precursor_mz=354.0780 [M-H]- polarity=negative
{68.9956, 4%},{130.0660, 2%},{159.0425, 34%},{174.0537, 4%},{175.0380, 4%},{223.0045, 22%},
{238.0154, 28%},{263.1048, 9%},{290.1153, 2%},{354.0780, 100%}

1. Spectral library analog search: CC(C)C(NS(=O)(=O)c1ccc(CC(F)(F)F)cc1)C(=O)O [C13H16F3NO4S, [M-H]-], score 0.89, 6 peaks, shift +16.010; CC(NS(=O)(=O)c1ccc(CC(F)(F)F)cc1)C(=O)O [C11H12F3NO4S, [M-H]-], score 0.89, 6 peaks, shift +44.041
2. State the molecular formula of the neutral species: C17H16F3NO2S
3. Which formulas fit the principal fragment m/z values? 238.0154 C8H7F3NO2S-, 223.0045 C8H6F3O2S-, 159.0425 C8H6F3-, 68.9956 CF3-
4. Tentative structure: O=S(=O)(NCC1Cc2ccccc21)c1ccc(CC(F)(F)F)cc1
5. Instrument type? Bruker timsTOF Pro 2
6. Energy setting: 20/40/60 eV combined
7. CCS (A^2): 182.8
